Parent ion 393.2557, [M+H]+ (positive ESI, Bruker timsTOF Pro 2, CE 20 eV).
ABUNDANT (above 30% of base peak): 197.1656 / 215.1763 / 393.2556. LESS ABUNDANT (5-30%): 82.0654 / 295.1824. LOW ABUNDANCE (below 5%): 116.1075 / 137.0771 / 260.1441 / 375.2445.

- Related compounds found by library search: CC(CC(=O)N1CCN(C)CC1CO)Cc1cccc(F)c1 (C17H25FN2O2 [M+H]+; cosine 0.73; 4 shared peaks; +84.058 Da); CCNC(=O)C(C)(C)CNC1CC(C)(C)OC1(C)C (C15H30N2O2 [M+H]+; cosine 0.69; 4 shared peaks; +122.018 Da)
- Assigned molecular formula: C22H33FN2O3
- Index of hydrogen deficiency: 7
- Notes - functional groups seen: amide; alcohol; benzene ring; pyrrolidine; aryl fluoride
- Resolved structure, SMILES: CC(C)CCC(=O)NCC1(O)CCN(C(=O)CC(C)(C)c2ccc(F)cc2)C1
- Exam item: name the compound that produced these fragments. N-({1-[3-(4-fluorophenyl)-3-methylbutanoyl]-3-hydroxypyrrolidin-3-yl}methyl)-4-methylpentanamide
